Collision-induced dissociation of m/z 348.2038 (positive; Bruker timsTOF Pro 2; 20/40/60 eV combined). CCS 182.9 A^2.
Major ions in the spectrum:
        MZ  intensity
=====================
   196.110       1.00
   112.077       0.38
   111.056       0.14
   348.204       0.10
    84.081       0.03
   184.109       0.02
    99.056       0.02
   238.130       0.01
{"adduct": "[M+H]+", "formula": "C17H25N5O3", "name": "(2R,6R)-4-[(5-cyclohexyl-1,2,4-oxadiazol-3-yl)methyl]-2-methyl-6-(5-methyl-1,3,4-oxadiazol-2-yl)morpholine", "smiles": "Cc1nnc(C2CN(Cc3noc(C4CCCCC4)n3)CC(C)O2)o1"}
